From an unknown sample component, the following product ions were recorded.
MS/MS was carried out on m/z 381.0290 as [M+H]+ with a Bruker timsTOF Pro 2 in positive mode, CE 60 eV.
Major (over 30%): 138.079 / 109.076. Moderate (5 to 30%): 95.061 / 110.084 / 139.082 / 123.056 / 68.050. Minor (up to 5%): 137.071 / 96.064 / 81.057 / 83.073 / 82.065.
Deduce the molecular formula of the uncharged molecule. C14H12ClF3N2O3S
Candidate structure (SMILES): Cc1ccn(C)c(=O)c1NS(=O)(=O)c1cc(Cl)cc(C(F)(F)F)c1
